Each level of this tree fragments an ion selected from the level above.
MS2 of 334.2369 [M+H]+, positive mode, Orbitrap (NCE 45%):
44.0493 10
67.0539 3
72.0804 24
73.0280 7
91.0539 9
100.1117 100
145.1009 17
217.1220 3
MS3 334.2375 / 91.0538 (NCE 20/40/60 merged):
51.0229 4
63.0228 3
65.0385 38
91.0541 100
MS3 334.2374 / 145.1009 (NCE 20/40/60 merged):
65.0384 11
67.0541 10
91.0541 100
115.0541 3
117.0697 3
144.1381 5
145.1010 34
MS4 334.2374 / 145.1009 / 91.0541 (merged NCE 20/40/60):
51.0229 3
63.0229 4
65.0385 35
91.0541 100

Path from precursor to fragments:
C20H32NO3+, minus C13H25NO3 gives C7H7+
C20H32NO3+, minus C9H19NO3 gives C11H13+, minus C4H6 gives C7H7+
1. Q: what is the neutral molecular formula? C20H31NO3
2. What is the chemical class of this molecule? Benzenoids > Benzene and substituted derivatives
3. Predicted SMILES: CCN(CC)CCOCCOC(=O)C1(c2ccccc2)CCCC1
4. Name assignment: carbetapentane
